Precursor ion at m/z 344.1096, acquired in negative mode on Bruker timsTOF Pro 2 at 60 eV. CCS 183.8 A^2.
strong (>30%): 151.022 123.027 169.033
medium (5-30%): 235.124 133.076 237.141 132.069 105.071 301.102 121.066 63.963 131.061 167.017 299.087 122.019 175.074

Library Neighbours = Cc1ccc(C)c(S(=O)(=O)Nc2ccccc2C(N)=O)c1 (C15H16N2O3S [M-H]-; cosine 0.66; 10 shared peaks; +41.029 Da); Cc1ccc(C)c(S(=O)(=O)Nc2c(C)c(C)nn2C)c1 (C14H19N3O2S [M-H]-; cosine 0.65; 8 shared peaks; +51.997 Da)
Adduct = [M-H]-
Neutral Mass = 345.1147
Formula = C17H19N3O3S
Precursor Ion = C17H18N3O3S-
Fragments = 169.033 C8H9O2S-; 151.022 C8H7OS-; 123.027 C7H7S-
Groups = aniline nitrogen; sulfonamide; urea; benzene ring
Name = 5-(2,5-dimethylbenzenesulfonamido)-2,3-dihydro-1H-indole-1-carboxamide
Smiles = c1(C)ccc(C)cc1S(=O)(=O)Nc1ccc2c(c1)CCN2C(N)=O
